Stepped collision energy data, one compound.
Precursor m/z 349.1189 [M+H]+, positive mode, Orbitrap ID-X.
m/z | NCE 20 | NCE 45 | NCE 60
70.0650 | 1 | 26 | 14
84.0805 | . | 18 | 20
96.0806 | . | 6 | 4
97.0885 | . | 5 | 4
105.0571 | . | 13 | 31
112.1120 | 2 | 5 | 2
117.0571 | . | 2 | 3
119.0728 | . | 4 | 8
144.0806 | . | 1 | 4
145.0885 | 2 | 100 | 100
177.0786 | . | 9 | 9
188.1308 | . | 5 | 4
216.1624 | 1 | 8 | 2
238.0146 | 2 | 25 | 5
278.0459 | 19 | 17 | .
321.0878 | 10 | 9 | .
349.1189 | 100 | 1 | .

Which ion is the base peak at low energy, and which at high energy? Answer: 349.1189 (C15H20F3N2O2S+) and 145.0885 (C10H11N+), respectively.
Q: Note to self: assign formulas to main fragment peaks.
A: 278.0459 C11H11F3NO2S+, 238.0146 C8H7F3NO2S+, 145.0885 C10H11N+, 105.0571 C7H7N+, 84.0805 C5H10N+, 70.0650 C4H8N+
Q: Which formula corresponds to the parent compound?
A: C15H19F3N2O2S
Q: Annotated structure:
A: O=S(=O)(c1ccc(N2CCC(N3CCCC3)C2)cc1)C(F)(F)F
